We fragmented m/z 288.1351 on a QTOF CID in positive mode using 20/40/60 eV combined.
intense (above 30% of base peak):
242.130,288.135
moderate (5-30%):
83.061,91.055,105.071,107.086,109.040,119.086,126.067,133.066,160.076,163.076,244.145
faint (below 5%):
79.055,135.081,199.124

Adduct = [M+H]+
Neutral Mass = 287.1270
Precursor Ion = C15H18N3O3+
Fragments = 242.130 C14H16N3O+, 160.076 C10H10NO+, 133.066 C9H9O+, 109.040 C5H5N2O+, 83.061 C4H7N2+
Neutral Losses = CH2O2 (formic acid (or H2O + CO)) to 242.130
Diagnostic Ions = 91.055 = benzyl/tropylium
Formula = C15H17N3O3
Rdbe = 9
Groups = carboxylic acid; amide; benzene ring; pyrazole
Smiles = c1c(C)cc(C)cc1C(NC(=O)c1ccnn1C)C(=O)O
Name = 2-(3,5-dimethylphenyl)-2-[(1-methyl-1H-pyrazol-5-yl)formamido]acetic acid
